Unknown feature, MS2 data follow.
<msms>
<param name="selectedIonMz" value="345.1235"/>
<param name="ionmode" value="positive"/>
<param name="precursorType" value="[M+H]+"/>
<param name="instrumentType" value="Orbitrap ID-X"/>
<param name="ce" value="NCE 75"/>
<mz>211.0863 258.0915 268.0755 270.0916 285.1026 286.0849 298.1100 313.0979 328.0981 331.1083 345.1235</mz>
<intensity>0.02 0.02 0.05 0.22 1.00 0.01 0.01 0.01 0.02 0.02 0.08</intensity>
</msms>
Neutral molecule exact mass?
344.1161
Q: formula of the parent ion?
C21H17N2O3+
Base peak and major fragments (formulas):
285.1026 C19H13N2O+; 270.0916 C19H12NO+; 268.0755 C19H10NO+
What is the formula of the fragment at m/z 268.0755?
C19H10NO+
The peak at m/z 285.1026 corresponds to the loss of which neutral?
C2H4O2
Top-ranked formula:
C21H16N2O3
Rings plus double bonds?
15
Which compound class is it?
Benzopyrans / 1-benzopyrans
Please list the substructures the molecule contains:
ester; methoxy; aniline nitrogen; benzene ring
SMILES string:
o1c2cc(=N)ccc-2c(-c2ccccc2C(=O)OC)c2ccc(N)cc12
Name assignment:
Rhodamine 123 free base
